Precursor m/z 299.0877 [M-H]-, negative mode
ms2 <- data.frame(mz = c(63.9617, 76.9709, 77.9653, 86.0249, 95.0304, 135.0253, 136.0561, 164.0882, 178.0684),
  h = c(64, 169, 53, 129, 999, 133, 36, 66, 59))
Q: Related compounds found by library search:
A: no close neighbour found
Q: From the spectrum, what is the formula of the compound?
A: C13H17FN2O3S
Q: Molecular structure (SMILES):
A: CNS(=O)(=O)CC(=O)N1CCCC1c1cccc(F)c1
Q: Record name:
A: 2-[2-(3-fluorophenyl)pyrrolidin-1-yl]-N-methyl-2-oxoethane-1-sulfonamide
Q: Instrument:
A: Bruker timsTOF Pro 2
Q: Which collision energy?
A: 40 eV
Q: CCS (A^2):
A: 166.7
